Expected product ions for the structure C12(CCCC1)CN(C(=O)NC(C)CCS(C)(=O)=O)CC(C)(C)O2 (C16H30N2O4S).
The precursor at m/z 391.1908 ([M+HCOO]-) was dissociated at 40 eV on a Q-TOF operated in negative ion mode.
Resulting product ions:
63.9632|7
78.9865|34
83.0499|8
176.0383|100
345.0692|4
345.1846|27
